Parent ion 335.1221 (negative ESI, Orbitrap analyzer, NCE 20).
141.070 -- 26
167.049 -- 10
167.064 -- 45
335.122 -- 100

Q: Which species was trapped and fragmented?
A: [M-H]-
Q: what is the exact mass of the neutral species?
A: 336.1296
Q: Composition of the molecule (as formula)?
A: C20H20N2OS
Q: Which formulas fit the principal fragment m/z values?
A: 167.064 C8H11N2S-, 167.049 C12H7O-, 141.070 C11H9-
Q: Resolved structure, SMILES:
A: CC1CCc2nc(NC(=O)Cc3cccc4ccccc34)sc2C1
